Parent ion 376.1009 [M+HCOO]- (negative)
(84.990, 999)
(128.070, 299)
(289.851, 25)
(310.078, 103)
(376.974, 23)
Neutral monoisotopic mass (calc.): 331.1031
MolecularFormula: C15H16F3NO4
What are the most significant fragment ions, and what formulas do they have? 84.990 CF3O-
Functional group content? amide, alcohol, benzene ring, trifluoromethyl
Molecular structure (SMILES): O=C(C1CC1c1ccccc1OC(F)(F)F)N1CC(O)(CO)C1
MS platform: Bruker timsTOF Pro 2
Collision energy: 40 eV
CCS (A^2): 184.4
